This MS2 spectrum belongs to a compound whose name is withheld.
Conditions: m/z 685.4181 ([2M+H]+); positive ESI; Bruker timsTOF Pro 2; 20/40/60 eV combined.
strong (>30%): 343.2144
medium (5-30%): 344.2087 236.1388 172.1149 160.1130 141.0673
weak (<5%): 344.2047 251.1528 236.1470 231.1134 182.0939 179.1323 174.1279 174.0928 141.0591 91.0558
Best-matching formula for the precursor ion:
C38H53N8O4+
So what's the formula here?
C19H26N4O2
Contained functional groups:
tertiary amine; aniline nitrogen; benzene ring; pyrrolidine; pyrimidine
Name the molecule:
6-{[(1-benzylpyrrolidin-3-yl)methyl](methyl)amino}-1,3-dimethyl-1,2,3,4-tetrahydropyrimidine-2,4-dione
In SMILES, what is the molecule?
CN(CC1CCN(Cc2ccccc2)C1)c1cc(=O)n(C)c(=O)n1C
